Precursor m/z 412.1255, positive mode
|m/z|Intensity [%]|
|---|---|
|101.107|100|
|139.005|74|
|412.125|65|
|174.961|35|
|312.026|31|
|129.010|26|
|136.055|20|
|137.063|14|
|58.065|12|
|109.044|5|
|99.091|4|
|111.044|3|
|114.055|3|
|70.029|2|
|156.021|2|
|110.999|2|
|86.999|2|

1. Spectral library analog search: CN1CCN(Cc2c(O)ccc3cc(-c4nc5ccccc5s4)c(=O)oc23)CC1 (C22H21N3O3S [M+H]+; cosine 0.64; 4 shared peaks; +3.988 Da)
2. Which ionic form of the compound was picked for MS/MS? [M+H]+
3. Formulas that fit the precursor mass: C19H23ClFN3O2S (-0.3 ppm), C15H13F4N9O (+0.7 ppm), C11H25Cl2F2N7OS (-1.0 ppm), C15H16F3N9S (-4.7 ppm); 91 CHNOPSFCl formulas within 5 ppm
4. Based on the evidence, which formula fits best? C19H23ClFN3O2S
5. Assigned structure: CN1CCN(C(CNS(=O)(=O)c2ccc(Cl)cc2)c2ccc(F)cc2)CC1
6. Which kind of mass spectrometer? Orbitrap ID-X
7. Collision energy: stepped or merged NCE 20/30/60
